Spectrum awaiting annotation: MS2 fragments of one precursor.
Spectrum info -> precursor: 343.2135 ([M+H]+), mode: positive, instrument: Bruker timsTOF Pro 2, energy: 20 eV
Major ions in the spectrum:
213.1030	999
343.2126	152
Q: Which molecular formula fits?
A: C19H26N4O2
Q: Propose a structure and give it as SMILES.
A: CCc1c(C(=O)N2CC(O)C(N(C)C)C2)cnn1-c1ccccc1C
